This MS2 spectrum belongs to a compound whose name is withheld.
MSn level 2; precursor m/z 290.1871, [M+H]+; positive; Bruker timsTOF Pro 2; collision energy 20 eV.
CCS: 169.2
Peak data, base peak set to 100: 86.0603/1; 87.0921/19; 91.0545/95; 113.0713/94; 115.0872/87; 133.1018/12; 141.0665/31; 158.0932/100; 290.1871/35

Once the [M+H]+ adduct is accounted for, M = 290.1871 - 1.0073 = 289.1798 Da.
Only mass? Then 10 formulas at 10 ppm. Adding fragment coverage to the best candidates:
C13H24FN3O3 -1.2 ppm, 76%
C16H23N3O2 +2.8 ppm, 100%
C13H27N3O2S -8.9 ppm, 76%
Preferred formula C16H23N3O2 -- +2.8 ppm, RDBE 7, strongest fragment support.
Breaking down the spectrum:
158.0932 C6H12N3O2+, loss of C10H12
141.0665 C6H9N2O2+, loss of C10H15N
133.1018 C10H13+, loss of C6H11N3O2
115.0872 C5H11N2O+, loss of C11H13NO
113.0713 C5H9N2O+, loss of C11H15NO
91.0545 C7H7+, loss of C9H17N3O2; benzyl/tropylium
87.0921 C4H11N2+, loss of C12H13NO2
Assigned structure CCC(Cc1ccccc1)NC(=O)N1CCN(C)C(=O)C1; molecular formula C16H23N3O2.
